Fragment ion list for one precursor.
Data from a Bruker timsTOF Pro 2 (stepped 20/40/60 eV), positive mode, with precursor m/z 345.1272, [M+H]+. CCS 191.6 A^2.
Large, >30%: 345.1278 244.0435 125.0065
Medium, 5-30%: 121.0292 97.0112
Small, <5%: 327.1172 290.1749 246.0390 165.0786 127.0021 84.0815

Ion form [M+H]+; neutral M computed as 345.1272 - 1.0073 = 344.1199.
Q: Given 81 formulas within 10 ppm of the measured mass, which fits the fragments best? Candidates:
C18H20N2O3S +1.3 ppm, 95%
C10H16N8O6 +1.9 ppm, 98%
C15H21FN2O4S -2.0 ppm, 98%
C13H15F3N6O2 -2.7 ppm, 98%
C15H18F2N2O5 +4.5 ppm, 98%
C10H16N8O6 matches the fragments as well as C18H20N2O3S; still, the formula is C18H20N2O3S (+1.3 ppm, RDBE 10).
Consistent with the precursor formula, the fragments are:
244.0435 C13H10NO2S+, loss of C5H11NO
125.0065 C6H5OS+, loss of C12H16N2O2
97.0112 C5H5S+, loss of C13H16N2O3
Here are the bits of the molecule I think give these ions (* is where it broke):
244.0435 *C(=O)c1ccc(NC(=O)c2cscc2C)cc1
125.0065 *C(=O)c1cscc1C
97.0112 *c1cscc1C
The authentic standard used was N-[4-(4-hydroxypiperidine-1-carbonyl)phenyl]-4-methylthiophene-3-carboxamide, C18H20N2O3S, SMILES Cc1cscc1C(=O)Nc1ccc(C(=O)N2CCC(O)CC2)cc1.
